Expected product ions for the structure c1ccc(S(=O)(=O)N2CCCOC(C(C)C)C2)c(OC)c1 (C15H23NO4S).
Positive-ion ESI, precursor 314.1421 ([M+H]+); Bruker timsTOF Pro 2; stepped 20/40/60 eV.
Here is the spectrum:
[214.054:100](C9H12NO3S+)  [171.012:68](C7H7O3S+)  [77.040:47](C6H5+)  [128.108:35](C7H14NO+)  [246.081:24](C10H16NO4S+)  [228.069:18](C10H14NO3S+)  [258.081:16](C11H16NO4S+)  [314.143:16](C15H24NO4S+)  [143.131:14](C8H17NO+)  [79.055:12](C6H7+)  [123.045:9]  [200.038:9](C8H10NO3S+)  [126.128:6](C8H16N+)  [158.118:5]  [155.017:3](C7H7O2S+)  [95.050:3](C6H7O+)  [84.082:2](C5H10N+)
